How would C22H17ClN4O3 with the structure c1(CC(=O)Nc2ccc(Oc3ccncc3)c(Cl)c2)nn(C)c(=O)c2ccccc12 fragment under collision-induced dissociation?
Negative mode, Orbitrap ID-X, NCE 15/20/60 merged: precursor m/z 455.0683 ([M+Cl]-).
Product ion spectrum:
+++ above 30% of base peak:
102.0344	158.0479	419.0915
++ 5-30%:
173.0714
